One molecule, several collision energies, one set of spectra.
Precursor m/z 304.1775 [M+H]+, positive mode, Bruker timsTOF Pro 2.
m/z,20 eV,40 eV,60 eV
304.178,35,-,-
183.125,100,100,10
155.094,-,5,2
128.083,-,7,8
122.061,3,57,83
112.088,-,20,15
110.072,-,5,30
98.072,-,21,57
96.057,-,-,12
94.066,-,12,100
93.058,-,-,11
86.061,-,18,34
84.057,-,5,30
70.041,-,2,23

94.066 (C6H8N+) becomes the base peak at high energy, while 183.125 (C8H15N4O+) holds that role at low energy.
{"fragments": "183.125 C8H15N4O+; 122.061 C7H8NO+; 112.088 C5H10N3+; 110.072 C5H8N3+; 98.072 C4H8N3+; 96.057 C4H6N3+; 94.066 C6H8N+; 93.058 C6H7N+", "formula": "C15H21N5O2", "smiles": "CCn1cnnc1C1CN(Cc2nc(C)ccc2O)CCO1"}
